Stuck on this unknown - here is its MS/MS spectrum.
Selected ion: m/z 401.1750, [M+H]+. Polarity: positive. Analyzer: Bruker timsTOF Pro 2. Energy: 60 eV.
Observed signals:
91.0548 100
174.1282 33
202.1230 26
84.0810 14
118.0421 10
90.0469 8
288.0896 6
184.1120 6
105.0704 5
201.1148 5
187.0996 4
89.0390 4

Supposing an [M+H]+ ion, M works out to 401.1750 - 1.0073 = 400.1677 Da.
Mass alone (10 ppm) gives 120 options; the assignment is C21H25ClN4O2, error +2.8 ppm, RDBE 11.
What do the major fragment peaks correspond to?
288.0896 C15H15ClN3O+, loss of C6H11NO
202.1230 C13H16NO+, loss of C8H10ClN3O
184.1120 C13H14N+, loss of C8H12ClN3O2
174.1282 C12H16N+, loss of C9H10ClN3O2
91.0548 C7H7+, loss of C14H19ClN4O2; benzyl/tropylium
90.0469 C7H6+, loss of C14H20ClN4O2
89.0390 C7H5+, loss of C14H21ClN4O2
84.0810 C5H10N+, loss of C16H16ClN3O2; tetrahydropyridinium (piperidine type)
Bond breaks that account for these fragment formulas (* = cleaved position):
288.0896 *c1ccc(CNc2ncc(C(=O)N(C)C)cc2Cl)cc1
202.1230 *Cc1ccc(C(=O)N2CCCCC2)cc1
91.0548 *Cc1ccc(*)cc1
90.0469 *Cc1ccc(*)cc1
Matched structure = 5-chloro-N,N-dimethyl-6-({[4-(piperidine-1-carbonyl)phenyl]methyl}amino)pyridine-3-carboxamide, C21H25ClN4O2, CN(C)C(=O)c1cnc(NCc2ccc(C(=O)N3CCCCC3)cc2)c(Cl)c1
